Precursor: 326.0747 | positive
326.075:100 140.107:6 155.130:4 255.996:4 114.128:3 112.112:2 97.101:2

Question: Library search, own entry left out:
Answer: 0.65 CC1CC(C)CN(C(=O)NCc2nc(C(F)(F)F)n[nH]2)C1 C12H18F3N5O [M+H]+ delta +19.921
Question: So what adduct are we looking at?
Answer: [M+H]+
Question: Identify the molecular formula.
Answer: C15H20BrNO2
Question: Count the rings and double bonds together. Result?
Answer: 6
Question: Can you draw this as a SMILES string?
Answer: CC1CCCC(C)N1C(=O)COc1ccc(Br)cc1
Question: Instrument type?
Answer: Orbitrap ID-X
Question: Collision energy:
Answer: 20% (normalized)
